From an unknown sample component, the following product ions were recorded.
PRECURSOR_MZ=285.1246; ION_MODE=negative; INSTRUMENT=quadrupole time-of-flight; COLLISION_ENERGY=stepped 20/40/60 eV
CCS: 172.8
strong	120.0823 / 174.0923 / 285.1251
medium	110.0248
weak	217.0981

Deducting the [M-H]- adduct from the precursor gives 285.1246 + 1.0073 = 286.1319 Da.
Formula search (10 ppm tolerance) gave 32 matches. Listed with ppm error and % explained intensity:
C16H18N2O3 +0.5 ppm, 100%
C11H19ClN6O +3.5 ppm, 100%
C13H19FN2O4 -3.5 ppm, 98%
C10H19N6O2P +4.1 ppm, 100%
C9H15FN8O2 +5.9 ppm, 100%
Tie-break: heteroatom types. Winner C16H18N2O3 (+0.5 ppm, RDBE 9); runner-up C11H19ClN6O needs more element kinds.
MS2 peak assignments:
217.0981 C12H13N2O2-, loss of C4H4O
174.0923 C11H12NO-, loss of C5H5NO2
120.0823 C8H10N-, loss of C8H7NO3
110.0248 C5H4NO2-, loss of C11H13NO
Putative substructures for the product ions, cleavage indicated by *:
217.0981 *C(=O)NCCC(=O)Nc1cc(C)cc(C)c1
174.0923 *CCC(=O)Nc1cc(C)cc(C)c1
120.0823 *Nc1cc(C)cc(C)c1
110.0248 *NC(=O)c1ccco1
Answer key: N-(3,5-dimethylphenyl)-3-[(furan-2-yl)formamido]propanamide (C16H18N2O3); SMILES Cc1cc(C)cc(NC(=O)CCNC(=O)c2ccco2)c1
